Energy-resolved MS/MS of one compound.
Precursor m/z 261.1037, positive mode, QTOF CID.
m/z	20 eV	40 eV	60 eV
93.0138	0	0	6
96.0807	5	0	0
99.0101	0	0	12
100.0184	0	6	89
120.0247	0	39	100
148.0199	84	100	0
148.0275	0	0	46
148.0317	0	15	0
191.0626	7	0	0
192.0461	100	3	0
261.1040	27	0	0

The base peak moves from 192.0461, C10H7FNO2+, at the lowest energy to 120.0247, C7H3FN+, at the highest.
- Adduct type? [M+H]+
- What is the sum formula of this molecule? C14H13FN2O2
- Structure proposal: N#Cc1cc(C(=O)N2CCOCC23CC3)ccc1F
